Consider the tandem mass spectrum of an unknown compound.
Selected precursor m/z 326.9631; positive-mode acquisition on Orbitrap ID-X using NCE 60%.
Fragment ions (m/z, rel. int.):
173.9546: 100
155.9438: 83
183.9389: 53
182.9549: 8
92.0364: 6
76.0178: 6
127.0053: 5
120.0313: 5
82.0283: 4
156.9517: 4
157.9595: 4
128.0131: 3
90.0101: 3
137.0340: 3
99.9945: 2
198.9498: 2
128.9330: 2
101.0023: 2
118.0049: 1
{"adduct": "[M+H]+", "formula": "C11H8BrClN4O", "smiles": "O=C(NNc1cccc(Cl)n1)c1cncc(Br)c1"}
